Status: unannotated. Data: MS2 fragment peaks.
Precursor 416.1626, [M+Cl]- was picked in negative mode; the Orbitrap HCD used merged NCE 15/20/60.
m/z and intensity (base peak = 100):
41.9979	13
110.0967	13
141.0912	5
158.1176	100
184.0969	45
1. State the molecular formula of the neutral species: C23H27NO4
2. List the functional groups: carboxylic acid, carbamate, benzene ring
3. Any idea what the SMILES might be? CCCCCCC(NC(=O)OCC1c2ccccc2-c2ccccc21)C(=O)O
